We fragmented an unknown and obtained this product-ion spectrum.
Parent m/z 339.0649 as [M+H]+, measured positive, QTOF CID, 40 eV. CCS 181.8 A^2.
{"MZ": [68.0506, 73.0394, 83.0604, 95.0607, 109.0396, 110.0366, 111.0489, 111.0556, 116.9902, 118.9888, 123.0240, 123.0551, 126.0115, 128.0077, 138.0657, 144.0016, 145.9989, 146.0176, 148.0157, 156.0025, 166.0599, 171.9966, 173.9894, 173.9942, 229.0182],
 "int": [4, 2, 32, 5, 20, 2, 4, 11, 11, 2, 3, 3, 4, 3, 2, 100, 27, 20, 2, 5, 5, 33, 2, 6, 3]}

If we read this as [M+H]+, the neutral should be 339.0649 - 1.0073 = 338.0576 Da.
Against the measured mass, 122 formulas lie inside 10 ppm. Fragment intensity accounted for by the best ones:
C13H12FN4O4P -1.2 ppm, 100%
C8H13ClFN8O2P +1.4 ppm, 100%
C14H12ClFN4O3 -1.7 ppm, 100%
C9H9F3N6O5 -3.0 ppm, 100%
Although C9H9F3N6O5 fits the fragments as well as C14H12ClFN4O3 does, the formula is C14H12ClFN4O3 (-1.7 ppm, RDBE 10).
Proposed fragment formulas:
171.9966 C7H4ClFNO+, loss of C7H9N3O2
156.0025 C7H4ClFN+, loss of C7H9N3O3
146.0176 C6H6ClFN+, loss of C8H7N3O3
144.0016 C6H4ClFN+, loss of C8H9N3O3
111.0556 C5H7N2O+, loss of C9H6ClFN2O2
109.0396 C5H5N2O+, loss of C9H8ClFN2O2
83.0604 C4H7N2+, loss of C10H6ClFN2O3
Substructure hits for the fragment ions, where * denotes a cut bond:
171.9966 *C(=O)Nc1ccc(Cl)cc1F
146.0176 *Nc1ccc(Cl)cc1F
144.0016 *Nc1ccc(Cl)cc1F
111.0556 *c1nc(C2CC2)no1
Confirmed: O=C(NCc1nc(C2CC2)no1)C(=O)Nc1ccc(Cl)cc1F (C14H12ClFN4O3).
